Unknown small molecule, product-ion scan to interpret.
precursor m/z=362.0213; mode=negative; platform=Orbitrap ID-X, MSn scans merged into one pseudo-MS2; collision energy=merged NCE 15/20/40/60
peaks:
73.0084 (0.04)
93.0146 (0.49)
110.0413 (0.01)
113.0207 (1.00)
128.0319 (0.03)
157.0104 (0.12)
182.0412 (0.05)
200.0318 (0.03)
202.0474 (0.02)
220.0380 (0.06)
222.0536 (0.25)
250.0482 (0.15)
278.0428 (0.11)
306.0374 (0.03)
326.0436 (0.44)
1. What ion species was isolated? [M+Cl]-
2. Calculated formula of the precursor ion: C15H9ClF4NO3-
3. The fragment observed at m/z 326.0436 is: C15H8F4NO3-
4. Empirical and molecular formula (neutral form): C15H9F4NO3
5. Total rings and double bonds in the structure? 10
6. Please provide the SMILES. O=C(COC(=O)c1ccc(F)cc1F)Nc1cc(F)cc(F)c1
